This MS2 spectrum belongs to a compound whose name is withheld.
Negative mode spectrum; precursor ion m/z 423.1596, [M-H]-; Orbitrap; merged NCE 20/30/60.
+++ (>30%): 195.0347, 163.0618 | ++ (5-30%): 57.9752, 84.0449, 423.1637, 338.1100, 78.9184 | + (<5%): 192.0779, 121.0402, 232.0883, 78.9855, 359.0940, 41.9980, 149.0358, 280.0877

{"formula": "C21H24N6O2S", "smiles": "O=C(NCCc1c[nH]c2ccccc12)C1CCCN1c1nnc(N2CCCC2=O)s1"}
